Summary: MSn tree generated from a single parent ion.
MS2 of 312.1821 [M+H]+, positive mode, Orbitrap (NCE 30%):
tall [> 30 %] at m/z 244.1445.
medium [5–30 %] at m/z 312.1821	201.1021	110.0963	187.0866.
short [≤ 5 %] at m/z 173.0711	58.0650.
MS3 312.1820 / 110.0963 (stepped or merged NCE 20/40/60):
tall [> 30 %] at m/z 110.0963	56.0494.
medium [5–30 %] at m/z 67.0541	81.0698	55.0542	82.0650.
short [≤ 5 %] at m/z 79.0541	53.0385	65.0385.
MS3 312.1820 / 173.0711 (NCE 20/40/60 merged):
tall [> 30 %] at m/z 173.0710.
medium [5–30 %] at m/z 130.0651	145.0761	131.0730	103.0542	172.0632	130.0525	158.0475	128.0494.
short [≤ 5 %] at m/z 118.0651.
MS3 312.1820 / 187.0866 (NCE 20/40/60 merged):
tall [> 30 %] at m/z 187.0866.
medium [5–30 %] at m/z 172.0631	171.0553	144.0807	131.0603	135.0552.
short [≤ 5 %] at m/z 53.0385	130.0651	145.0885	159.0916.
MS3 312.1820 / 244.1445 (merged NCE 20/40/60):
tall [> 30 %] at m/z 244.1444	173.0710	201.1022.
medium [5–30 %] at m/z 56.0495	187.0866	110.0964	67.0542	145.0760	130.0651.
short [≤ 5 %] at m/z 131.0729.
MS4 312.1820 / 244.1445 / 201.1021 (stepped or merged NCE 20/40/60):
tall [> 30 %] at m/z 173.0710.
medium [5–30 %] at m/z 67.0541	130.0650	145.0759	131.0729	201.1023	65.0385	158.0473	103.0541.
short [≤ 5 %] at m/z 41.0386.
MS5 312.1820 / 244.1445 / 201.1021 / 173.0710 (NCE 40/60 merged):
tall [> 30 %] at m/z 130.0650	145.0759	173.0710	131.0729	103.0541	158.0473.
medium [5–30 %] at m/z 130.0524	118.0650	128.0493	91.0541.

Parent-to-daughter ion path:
C17H22N5O+, minus C10H10N4O gives C7H12N+
C17H22N5O+, minus C7H13N3 gives C10H9N2O+
C17H22N5O+, minus C6H11N3 gives C11H11N2O+
C17H22N5O+, minus C3H4N2 gives C14H18N3O+, minus C2H5N gives C12H13N2O+, minus C2H4 gives C10H9N2O+
Question: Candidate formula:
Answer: C17H21N5O
Question: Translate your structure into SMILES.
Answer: O=c1[nH]c2ccccc2n1C1CCN(CCn2cccn2)CC1
